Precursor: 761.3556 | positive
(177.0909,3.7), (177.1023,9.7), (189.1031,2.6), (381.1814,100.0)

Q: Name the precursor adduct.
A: [2M+H]+
Q: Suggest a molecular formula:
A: C22H24N2O4
Q: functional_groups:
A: amide, lactam, benzene ring
Q: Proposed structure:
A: CC1(C)Cc2cccc(OCC(=O)Nc3ccc4c(c3)CCCC(=O)N4)c2O1
Q: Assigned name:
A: 2-[(2,2-dimethyl-2,3-dihydro-1-benzofuran-7-yl)oxy]-N-(2-oxo-2,3,4,5-tetrahydro-1H-1-benzazepin-7-yl)acetamide
Q: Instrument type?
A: Bruker timsTOF Pro 2
Q: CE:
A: 40 eV
Q: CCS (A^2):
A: 283.9
